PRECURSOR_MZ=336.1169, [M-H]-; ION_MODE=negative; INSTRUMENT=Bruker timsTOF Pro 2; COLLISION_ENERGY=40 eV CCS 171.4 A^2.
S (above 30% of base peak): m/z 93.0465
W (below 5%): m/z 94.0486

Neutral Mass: 337.1238
Formula: C16H17F2N3O3
Precursor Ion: C16H16F2N3O3-
Name: 3-{2-[3-(difluoromethoxy)-4-methoxyphenyl]ethyl}-1-(pyridin-4-yl)urea
Smiles: COc1ccc(CCNC(=O)Nc2ccncc2)cc1OC(F)F
